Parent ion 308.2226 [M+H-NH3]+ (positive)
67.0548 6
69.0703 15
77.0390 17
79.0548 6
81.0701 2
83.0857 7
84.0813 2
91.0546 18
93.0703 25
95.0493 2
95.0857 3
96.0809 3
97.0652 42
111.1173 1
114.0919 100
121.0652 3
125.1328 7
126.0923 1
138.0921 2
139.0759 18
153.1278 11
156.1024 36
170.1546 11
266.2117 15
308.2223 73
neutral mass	324.2413
candidate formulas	C11H32N8OS (-0.3 ppm), C18H32N2O3 (+1.8 ppm), C18H35ClF2 (+7.2 ppm), C13H30F2N6O (-9.4 ppm); 12 CHNOPSFCl formulas within 10 ppm
formula	C18H32N2O3
precursor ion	C18H30NO3+
fragments	156.1024 C8H14NO2+; 139.0759 C8H11O2+; 114.0919 C6H12NO+; 97.0652 C6H9O+; 93.0703 C7H9+; 91.0546 C7H7+; 77.0390 C6H5+; 69.0703 C5H9+
name	3-[2-(3,3-dimethylcyclohexyl)acetamido]-3-(oxan-4-yl)propanamide
smiles	CC1(C)CCCC(CC(=O)NC(CC(N)=O)C2CCOCC2)C1
instrument	Bruker timsTOF Pro 2
collision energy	stepped 20/40/60 eV
ccs	176.0
